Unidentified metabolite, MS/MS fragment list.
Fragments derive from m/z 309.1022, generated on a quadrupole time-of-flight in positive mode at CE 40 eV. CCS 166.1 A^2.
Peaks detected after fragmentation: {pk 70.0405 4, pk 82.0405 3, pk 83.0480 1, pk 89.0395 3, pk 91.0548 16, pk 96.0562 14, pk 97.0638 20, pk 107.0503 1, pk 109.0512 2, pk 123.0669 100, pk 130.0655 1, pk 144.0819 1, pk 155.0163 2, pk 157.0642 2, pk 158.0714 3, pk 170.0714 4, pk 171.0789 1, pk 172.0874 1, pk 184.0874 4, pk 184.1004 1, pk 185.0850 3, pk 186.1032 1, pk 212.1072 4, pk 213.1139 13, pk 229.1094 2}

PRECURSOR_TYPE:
[M+H]+
What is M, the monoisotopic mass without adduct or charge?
308.0943
Molecular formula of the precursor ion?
C13H17N4O3S+
Note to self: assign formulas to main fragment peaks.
123.0669 C5H7N4+, 96.0562 C4H6N3+, 91.0548 C7H7+, 89.0395 C7H5+, 70.0405 C2H4N3+
Identify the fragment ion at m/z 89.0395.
C7H5+
Name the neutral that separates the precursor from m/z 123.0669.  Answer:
C8H10O3S
Any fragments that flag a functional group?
91.0548 = benzyl/tropylium
Which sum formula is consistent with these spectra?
C13H16N4O3S
Total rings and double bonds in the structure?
8
Can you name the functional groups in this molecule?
methoxy, sulfonamide, benzene ring
Which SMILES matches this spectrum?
COCc1cccc(S(=O)(=O)N2CCn3cnnc3C2)c1
